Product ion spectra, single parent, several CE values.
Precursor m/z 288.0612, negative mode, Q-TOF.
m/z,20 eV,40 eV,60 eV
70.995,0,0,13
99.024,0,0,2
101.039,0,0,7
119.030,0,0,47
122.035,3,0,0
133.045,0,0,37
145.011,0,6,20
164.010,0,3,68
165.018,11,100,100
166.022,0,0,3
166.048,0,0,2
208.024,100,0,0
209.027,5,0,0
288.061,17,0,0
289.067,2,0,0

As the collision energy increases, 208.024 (C10H7FNOS-) gives way to 165.018 (C9H6FS-) as the dominant ion.
What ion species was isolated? [M-H]-. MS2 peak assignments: 208.024 C10H7FNOS-, 165.018 C9H6FS-, 164.010 C9H5FS-, 145.011 C9H5S-. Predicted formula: C14H12FN3OS. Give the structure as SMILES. Cc1c(C(=O)NCc2ncc[nH]2)sc2cccc(F)c12.
